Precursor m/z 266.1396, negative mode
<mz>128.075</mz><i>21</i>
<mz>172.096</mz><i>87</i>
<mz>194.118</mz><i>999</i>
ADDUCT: [M-H]-
CANDIDATE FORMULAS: C14H21NO4 (-0.7 ppm), C7H21N7O2S (-3.2 ppm), C7H18FN7O3 (+5.1 ppm), C12H26FNS2 (-8.2 ppm), C10H17N7O2 (+9.4 ppm); 13 CHNOPSFCl formulas within 10 ppm
FORMULA: C14H21NO4
FRAGMENTS: 194.118 C11H16NO2-; 172.096 C8H14NO3-
SMILES: O=C(O)CCN(C(=O)C1CC=CC1)C1CCOCC1
INSTRUMENT: Bruker timsTOF Pro 2
COLLISION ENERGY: 40 eV
CCS: 168.7
